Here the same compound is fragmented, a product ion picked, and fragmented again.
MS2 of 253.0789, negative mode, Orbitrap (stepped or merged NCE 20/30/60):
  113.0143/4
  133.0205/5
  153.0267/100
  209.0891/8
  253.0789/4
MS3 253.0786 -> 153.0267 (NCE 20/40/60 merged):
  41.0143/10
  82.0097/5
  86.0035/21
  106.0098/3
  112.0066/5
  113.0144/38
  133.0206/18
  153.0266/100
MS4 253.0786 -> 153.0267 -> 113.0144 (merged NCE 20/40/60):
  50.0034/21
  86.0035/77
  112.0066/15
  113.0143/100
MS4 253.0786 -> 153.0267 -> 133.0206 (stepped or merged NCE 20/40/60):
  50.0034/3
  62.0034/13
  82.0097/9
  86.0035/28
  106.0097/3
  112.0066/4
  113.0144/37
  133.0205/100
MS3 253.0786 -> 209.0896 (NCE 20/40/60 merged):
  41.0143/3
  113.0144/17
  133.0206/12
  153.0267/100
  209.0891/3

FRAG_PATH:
C12H11F2N2O2- -(C5H8O2)-> C7H3F2N2- -(F2H2)-> C7HN2-
C12H11F2N2O2- -(C5H8O2)-> C7H3F2N2- -(FH)-> C7H2FN2-
C12H11F2N2O2- -(CO2)-> C11H11F2N2-
Ionization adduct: [M-H]-. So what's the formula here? C12H12F2N2O2. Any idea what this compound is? 2-(5,6-difluoro-1H-1,3-benzodiazol-1-yl)-3-methylbutanoic acid. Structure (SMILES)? c1c(F)c(F)cc2c1ncn2C(C(=O)O)C(C)C.
